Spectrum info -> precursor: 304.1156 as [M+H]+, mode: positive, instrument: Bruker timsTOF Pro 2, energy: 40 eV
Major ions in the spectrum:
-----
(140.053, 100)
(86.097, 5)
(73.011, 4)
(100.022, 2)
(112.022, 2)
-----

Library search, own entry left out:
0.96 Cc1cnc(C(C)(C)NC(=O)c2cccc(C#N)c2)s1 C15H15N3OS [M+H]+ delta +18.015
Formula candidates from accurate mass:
C10H22ClNO7 (-0.5 ppm), C12H21N3O2S2 (+2.7 ppm), C7H13F4N7O2 (+5.4 ppm), C9H19F2N3O4S (+6.2 ppm), C20H14FNO (+7.9 ppm); 39 CHNOPSFCl formulas within 10 ppm
Neutral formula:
C12H21N3O2S2
Top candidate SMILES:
Cc1csc(C(C)(C)NS(=O)(=O)N2CCCC2C)n1
Name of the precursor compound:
2-methyl-N-[2-(4-methyl-1,3-thiazol-2-yl)propan-2-yl]pyrrolidine-1-sulfonamide
